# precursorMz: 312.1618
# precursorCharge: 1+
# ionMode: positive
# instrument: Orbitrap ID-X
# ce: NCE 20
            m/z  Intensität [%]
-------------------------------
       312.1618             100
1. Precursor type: [M+H]+
2. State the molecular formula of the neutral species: C17H18FN5
